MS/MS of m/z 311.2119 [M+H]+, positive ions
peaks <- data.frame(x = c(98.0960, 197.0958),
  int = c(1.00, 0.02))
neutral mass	310.2045
formula	C20H26N2O
fragments	98.0960 C6H12N+
smiles	c1ccc(CNCC2CCNCC2)cc1OCc1ccccc1
instrument	Orbitrap ID-X
collision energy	30% (normalized)
